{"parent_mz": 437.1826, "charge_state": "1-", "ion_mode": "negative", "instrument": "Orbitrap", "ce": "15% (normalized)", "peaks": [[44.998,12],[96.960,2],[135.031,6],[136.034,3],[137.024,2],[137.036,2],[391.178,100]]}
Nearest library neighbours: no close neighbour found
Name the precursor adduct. [M+HCOO]-
Molecular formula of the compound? C22H24N4O3
Interpreted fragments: 391.178 C22H23N4O3-
Neutral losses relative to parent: CH2O2 (formic acid from the adduct) to 391.178
Annotated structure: COc1cccc(C(=O)NCC(=O)N2CCC(c3c[nH]c4ncccc34)CC2)c1
